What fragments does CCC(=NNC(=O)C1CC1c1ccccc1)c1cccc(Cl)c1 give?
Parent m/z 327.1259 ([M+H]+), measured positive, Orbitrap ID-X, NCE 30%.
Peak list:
115.0541[14.1] = C9H7+
117.0698[37.4] = C9H9+
131.0728[3.8] = C9H9N+
132.0807[10.3] = C9H10N+
138.0104[17.0] = C7H5ClN+
139.0308[13.5]
145.0647[18.1] = C10H9O+
162.0913[18.5] = C10H12NO+
166.0418[100.0] = C9H9ClN+
168.0576[4.5] = C9H11ClN+
183.0684[4.3] = C9H12ClN2+
327.1266[7.2] = C19H20ClN2O+
